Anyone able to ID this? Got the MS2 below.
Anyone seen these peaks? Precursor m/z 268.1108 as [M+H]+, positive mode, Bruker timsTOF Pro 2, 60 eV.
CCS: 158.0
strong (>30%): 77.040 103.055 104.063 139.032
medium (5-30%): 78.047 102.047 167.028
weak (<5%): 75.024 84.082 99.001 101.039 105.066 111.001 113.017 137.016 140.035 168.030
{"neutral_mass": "267.1026", "precursor_ion": "C14H19ClNO2+", "fragments": "167.028 C9H8ClO+; 139.032 C8H8Cl+; 104.063 C8H8+; 103.055 C8H7+; 102.047 C8H6+; 77.040 C6H5+", "diagnostic_ions": "77.040 = phenyl", "formula": "C14H18ClNO2", "rdbe": "6", "groups": "amide, alcohol, benzene ring, pyrrolidine, aryl chloride", "name": "[1-(2-chloro-4,5-dimethylbenzoyl)pyrrolidin-2-yl]methanol", "smiles": "Cc1cc(Cl)c(C(=O)N2CCCC2CO)cc1C"}
